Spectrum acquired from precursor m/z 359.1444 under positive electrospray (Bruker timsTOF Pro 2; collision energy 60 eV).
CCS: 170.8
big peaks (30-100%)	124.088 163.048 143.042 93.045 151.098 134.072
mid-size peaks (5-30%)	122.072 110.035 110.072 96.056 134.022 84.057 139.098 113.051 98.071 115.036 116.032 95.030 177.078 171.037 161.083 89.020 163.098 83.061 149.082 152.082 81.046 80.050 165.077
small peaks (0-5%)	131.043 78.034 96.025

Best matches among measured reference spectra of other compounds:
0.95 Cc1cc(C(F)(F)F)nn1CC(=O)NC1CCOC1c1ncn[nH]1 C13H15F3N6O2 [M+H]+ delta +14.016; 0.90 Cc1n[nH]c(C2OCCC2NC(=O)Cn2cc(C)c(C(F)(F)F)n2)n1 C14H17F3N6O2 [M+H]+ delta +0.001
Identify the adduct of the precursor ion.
[M+H]+
Monoisotopic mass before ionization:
358.1365
Based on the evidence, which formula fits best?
C14H17F3N6O2
Functional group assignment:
amide; pyrazole; trifluoromethyl
Give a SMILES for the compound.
Cc1n[nH]c(C2OCCC2NC(=O)Cn2nc(C(F)(F)F)cc2C)n1
